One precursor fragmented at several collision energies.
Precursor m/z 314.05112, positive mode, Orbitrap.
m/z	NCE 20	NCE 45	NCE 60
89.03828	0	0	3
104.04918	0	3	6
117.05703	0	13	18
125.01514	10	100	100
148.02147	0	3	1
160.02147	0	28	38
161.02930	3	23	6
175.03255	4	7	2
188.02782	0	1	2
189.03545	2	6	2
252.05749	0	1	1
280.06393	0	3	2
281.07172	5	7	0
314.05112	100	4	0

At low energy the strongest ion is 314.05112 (C16H13ClN3S+), but at high energy 125.01514 (C7H6Cl+) outgrows it.
Precursor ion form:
[M+H]+
Which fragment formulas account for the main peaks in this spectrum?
125.01514 C7H6Cl+
What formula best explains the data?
C16H12ClN3S
Propose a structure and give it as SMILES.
Clc1ccc(CSc2ccc(-c3ccccn3)nn2)cc1
